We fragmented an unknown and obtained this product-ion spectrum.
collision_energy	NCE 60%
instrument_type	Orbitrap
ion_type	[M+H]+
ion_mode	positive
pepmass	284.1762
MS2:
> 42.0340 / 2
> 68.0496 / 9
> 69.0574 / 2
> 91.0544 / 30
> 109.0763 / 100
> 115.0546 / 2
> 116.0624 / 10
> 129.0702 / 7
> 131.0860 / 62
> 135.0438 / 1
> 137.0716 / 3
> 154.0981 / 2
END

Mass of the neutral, [M+H]+ basis: 284.1762 - 1.0073 = 283.1689 Da
Entry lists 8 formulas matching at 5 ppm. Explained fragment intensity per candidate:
C17H21N3O +1.6 ppm, 99%
C14H22FN3O2 -2.4 ppm, 95%
C7H19F2N9O +3.0 ppm, 41%
C15H26NO2P -4.2 ppm, 49%
Best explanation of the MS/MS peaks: C17H21N3O (+1.6 ppm, RDBE 9).
Key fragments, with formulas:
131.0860 C10H11+, loss of C7H11N3O
116.0624 C9H8+, loss of C8H14N3O
109.0763 C6H9N2+, loss of C11H13NO
91.0544 C7H7+, loss of C10H15N3O; benzyl/tropylium
68.0496 C4H6N+, loss of C13H16N2O
Spectrum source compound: Cc1ccc2c(c1)CCC2NC(=O)Cc1c(C)n[nH]c1C, C17H21N3O.
